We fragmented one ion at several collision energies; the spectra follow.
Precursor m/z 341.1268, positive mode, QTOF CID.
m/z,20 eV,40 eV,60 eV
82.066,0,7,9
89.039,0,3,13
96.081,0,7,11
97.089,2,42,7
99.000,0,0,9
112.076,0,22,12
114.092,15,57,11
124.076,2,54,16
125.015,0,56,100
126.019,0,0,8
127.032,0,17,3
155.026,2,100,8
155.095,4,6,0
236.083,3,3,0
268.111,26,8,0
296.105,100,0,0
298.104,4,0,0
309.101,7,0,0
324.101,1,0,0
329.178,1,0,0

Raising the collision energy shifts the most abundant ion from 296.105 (C15H19ClNO3+) to 125.015 (C7H6Cl+).
Q: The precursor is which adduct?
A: [M+H]+
Q: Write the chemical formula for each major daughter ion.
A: 296.105 C15H19ClNO3+, 268.111 C14H19ClNO2+, 155.026 C8H8ClO+, 127.032 C7H8Cl+, 125.015 C7H6Cl+, 124.076 C7H10NO+, 114.092 C6H12NO+, 112.076 C6H10NO+
Q: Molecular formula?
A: C16H21ClN2O4
Q: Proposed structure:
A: O(C)CC1(C(N)=O)CCCN1C(=O)COc1ccc(Cl)cc1C
